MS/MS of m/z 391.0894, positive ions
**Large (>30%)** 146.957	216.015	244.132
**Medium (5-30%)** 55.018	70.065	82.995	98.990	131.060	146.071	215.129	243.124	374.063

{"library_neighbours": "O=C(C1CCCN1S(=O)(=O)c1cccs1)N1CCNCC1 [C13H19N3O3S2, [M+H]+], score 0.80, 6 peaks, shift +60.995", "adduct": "[M+H]+", "neutral_mass": "390.0820", "formula": "C17H18N4O3S2", "diagnostic_ions": "70.065 = pyrrolinium (proline/pyrrolidine immonium)", "groups": "primary amine, sulfonamide, benzene ring, pyrrolidine, thiophene", "smiles": "NCc1ccc(-c2noc(C3CCCN3S(=O)(=O)c3cccs3)n2)cc1", "instrument": "Orbitrap ID-X, MSn scans merged into one pseudo-MS2", "collision_energy": "stepped or merged NCE 15/20/40/60"}
